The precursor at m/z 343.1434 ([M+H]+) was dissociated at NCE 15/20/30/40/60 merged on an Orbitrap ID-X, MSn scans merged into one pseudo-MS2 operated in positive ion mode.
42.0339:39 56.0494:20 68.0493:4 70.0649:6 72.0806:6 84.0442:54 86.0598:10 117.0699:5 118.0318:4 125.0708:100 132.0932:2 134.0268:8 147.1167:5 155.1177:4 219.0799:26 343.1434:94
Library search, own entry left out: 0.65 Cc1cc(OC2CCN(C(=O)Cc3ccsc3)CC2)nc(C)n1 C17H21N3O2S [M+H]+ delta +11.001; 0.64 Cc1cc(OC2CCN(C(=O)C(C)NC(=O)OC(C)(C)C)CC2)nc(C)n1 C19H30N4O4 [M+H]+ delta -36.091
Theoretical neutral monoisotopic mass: 342.1362
Formula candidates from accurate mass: C14H22N4O4S (-0.2 ppm), C17H19ClN6 (+0.4 ppm), C12H16F2N8O2 (-0.9 ppm), C15H23F4O2P (-3.1 ppm), C15H23N2O5P (+4.9 ppm); 35 CHNOPSFCl formulas within 5 ppm
Formula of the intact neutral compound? C14H22N4O4S
Major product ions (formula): 125.0708 C6H9N2O+, 84.0442 C4H6NO+, 42.0339 C2H4N+
How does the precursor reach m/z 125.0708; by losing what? C8H14N2O3S
Can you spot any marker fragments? 70.0649 = pyrrolinium (proline/pyrrolidine immonium)
Structural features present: sulfonamide; morpholine; pyrrolidine; pyrimidine
Propose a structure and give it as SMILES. C1COCCN1S(=O)(=O)N1CCC(Oc2cc(C)nc(C)n2)C1
